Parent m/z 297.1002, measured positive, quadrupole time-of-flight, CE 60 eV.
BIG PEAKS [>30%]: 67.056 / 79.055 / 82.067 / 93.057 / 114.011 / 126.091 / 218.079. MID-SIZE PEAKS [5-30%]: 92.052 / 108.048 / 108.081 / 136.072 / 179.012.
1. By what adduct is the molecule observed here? [M+H]+
2. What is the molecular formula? C14H17ClN2O3
3. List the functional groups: amide; lactam; phenol; benzene ring; aryl chloride
4. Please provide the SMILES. CCC1CC(C(=O)Nc2cccc(Cl)c2O)CC(=O)N1
